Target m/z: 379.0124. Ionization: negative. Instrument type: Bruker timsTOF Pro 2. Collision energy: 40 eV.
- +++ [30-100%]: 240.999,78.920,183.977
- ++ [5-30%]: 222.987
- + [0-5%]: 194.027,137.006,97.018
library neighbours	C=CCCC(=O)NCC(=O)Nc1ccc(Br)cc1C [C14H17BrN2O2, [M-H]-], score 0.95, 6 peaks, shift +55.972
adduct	[M-H]-
formula	C16H17BrN2O2S
diagnostic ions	78.920 = bromide
smiles	Cc1cc(Br)ccc1NC(=O)CNC(=O)CCc1ccsc1
